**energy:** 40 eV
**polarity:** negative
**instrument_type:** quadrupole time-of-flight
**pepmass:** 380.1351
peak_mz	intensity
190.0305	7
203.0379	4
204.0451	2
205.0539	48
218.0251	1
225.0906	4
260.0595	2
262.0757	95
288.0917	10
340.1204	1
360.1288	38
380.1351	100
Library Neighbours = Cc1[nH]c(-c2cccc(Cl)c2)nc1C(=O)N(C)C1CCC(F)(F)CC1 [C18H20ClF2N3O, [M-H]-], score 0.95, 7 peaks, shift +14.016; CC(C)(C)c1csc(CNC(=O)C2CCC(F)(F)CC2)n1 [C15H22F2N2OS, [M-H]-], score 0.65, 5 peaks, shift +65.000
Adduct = [M-H]-
Neutral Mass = 381.1419
Candidate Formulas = C19H22ClF2N3O (+1.1 ppm), C19H19N5O4 (-3.5 ppm), C19H21F2NO5 (+9.4 ppm), C10H24N9O3PS (-9.6 ppm); 100 CHNOPSFCl formulas within 10 ppm
Formula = C19H22ClF2N3O
Smiles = CCc1[nH]c(-c2ccc(Cl)cc2)nc1C(=O)N(C)C1CCC(F)(F)CC1
